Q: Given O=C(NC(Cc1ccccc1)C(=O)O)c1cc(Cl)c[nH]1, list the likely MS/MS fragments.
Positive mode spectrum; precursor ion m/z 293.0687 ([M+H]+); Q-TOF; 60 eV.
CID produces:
['72.9838': 8 / '77.0392': 20 (C6H5+) / '93.0701': 11 (C7H9+) / '99.9948': 25 (C4H3ClN+) / '103.0545': 77 (C8H7+) / '120.0810': 100 (C8H10N+) / '127.9891': 17 (C5H3ClNO+)]
CCS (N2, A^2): 160.9
